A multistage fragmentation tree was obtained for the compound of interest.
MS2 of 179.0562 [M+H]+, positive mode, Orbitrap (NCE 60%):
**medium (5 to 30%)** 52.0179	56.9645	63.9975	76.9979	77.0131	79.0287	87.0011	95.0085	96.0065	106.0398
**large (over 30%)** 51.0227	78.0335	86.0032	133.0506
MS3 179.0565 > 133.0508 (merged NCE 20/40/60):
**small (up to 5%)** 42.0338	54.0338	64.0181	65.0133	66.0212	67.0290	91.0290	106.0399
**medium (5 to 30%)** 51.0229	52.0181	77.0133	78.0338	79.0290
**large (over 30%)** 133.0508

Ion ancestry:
C7H7N4O2+ -(CH2O2)-> C6H5N4+
Formula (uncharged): C7H6N4O2. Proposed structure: Cn1ncc2c(C(=O)O)ncnc21. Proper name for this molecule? 1-METHYL-1H-PYRAZOLO[3,4-D]PYRIMIDINE-4-CARBOXYLIC ACID.
